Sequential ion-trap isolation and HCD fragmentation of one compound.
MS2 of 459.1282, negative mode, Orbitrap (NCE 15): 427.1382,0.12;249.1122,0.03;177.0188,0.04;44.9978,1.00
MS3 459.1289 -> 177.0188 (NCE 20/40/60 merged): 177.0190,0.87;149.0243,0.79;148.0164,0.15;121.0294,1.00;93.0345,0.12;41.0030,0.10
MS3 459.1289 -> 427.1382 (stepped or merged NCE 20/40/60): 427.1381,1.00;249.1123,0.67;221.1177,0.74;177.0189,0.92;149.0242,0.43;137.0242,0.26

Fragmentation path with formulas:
C23H23O10- -(O2)-> C23H23O8-
Precursor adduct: [M+HCOO]-. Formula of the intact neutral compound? C22H22O8. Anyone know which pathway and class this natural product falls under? Shikimates and Phenylpropanoids; Lignans. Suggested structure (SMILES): C1(=O)OCC2C(O)c3cc4c(cc3C(c3cc(OC)c(OC)c(OC)c3)C12)OCO4. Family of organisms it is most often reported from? Berberidaceae.
